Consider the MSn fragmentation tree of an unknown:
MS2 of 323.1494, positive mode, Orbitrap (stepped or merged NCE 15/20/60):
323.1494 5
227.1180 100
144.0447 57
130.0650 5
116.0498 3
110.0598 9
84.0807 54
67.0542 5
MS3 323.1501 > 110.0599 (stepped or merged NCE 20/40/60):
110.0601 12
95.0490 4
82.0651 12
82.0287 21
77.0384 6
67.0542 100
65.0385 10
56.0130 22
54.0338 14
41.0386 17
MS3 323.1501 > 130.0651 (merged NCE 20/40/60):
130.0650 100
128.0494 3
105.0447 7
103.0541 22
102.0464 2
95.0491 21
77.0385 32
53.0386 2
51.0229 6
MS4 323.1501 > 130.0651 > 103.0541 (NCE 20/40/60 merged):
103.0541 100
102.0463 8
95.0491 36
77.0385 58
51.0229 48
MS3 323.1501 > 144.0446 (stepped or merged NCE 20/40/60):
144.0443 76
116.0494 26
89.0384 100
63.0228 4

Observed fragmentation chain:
C18H19N4O2+ -(C12H11N3O)-> C6H8NO+
C18H19N4O2+ -(C9H13N3O)-> C9H6NO+
{"adduct": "[M+H]+", "formula": "C18H18N4O2", "smiles": "c1cccc2[nH]c(C(=O)N3CCCC(Oc4cnccn4)C3)cc12"}
